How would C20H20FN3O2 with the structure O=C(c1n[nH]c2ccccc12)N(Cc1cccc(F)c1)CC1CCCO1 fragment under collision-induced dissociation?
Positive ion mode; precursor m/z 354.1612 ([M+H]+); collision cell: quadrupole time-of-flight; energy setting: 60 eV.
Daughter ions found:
ABUNDANT (30-100%): m/z 109.045	145.040
LESS ABUNDANT (5-30%): m/z 83.029	90.034	117.045
LOW ABUNDANCE (0-5%): m/z 89.039	131.061	253.077
CCS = 183.2
